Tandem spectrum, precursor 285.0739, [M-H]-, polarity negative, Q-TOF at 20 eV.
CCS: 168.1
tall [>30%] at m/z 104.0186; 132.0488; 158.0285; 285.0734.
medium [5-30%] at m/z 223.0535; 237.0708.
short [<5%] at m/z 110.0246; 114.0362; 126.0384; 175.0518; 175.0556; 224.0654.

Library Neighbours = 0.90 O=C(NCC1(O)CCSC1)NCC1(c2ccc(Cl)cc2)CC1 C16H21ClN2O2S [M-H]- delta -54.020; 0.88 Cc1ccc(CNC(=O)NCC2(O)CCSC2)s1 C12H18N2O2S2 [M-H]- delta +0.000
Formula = C12H18N2O2S2
Fragments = 158.0285 C6H8NO2S-, 132.0488 C5H10NOS-, 104.0186 C3H6NOS-
Groups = alcohol, urea, thioether, thiophene
Smiles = Cc1ccsc1CNC(=O)NCC1(O)CCSC1
Name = 1-[(3-hydroxythiolan-3-yl)methyl]-3-[(3-methylthiophen-2-yl)methyl]urea
